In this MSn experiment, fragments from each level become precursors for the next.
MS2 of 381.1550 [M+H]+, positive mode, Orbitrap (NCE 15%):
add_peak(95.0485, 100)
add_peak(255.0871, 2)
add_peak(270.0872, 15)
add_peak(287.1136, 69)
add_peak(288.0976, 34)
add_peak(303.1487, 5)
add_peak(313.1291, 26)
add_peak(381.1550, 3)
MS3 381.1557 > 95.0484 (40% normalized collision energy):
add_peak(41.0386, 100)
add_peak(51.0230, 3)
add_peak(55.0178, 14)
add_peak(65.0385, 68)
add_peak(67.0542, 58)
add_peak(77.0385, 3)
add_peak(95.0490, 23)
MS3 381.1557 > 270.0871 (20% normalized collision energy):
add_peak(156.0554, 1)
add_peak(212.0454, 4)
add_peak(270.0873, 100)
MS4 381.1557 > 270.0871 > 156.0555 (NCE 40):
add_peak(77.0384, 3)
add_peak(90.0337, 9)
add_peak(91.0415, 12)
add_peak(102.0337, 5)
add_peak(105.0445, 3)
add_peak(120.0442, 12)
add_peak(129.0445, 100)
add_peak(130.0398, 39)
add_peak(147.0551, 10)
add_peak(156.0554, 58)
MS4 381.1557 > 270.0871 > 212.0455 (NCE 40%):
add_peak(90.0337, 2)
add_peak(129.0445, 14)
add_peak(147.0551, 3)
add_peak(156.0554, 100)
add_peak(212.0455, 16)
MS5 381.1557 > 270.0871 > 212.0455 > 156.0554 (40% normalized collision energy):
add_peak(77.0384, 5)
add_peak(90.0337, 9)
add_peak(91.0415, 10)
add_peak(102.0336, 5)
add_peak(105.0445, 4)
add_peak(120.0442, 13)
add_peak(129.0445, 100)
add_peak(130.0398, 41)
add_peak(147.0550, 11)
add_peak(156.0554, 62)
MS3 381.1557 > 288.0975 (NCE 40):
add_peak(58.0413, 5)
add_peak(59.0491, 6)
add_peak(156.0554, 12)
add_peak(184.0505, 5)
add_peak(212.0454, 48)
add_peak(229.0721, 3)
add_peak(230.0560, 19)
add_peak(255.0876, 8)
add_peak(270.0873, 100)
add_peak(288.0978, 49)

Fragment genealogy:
C20H21N4O4+ -(C14H14N4O3)-> C6H7O+
C20H21N4O4+ -(C6H9NO)-> C14H12N3O3+ -(C5H6O3)-> C9H6N3+
C20H21N4O4+ -(C6H9NO)-> C14H12N3O3+ -(C3H6O)-> C11H6N3O2+ -(C2O2)-> C9H6N3+
1. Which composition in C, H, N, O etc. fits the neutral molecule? C20H20N4O4
2. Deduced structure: o1cccc1C(C)NC(=O)c1cc2c(=O)n(CCOC)c3ccccc3n2n1
3. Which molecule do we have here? N-[1-(FURAN-2-YL)ETHYL]-5-(2-METHOXYETHYL)-4-OXO-4H,5H-PYRAZOLO[1,5-A]QUINOXALINE-2-CARBOXAMIDE
